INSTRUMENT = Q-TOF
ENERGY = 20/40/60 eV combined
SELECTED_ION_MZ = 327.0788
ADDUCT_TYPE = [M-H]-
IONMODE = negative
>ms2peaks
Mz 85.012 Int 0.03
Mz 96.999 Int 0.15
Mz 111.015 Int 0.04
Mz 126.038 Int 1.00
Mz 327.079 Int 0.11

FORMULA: C15H15F3N2OS
FRAGMENTS: 126.038 C6H8NS-, 111.015 C5H5NS-, 96.999 C4H3NS-
SMILES: CCc1csc(CC(=O)Nc2ccc(C)c(C(F)(F)F)c2)n1
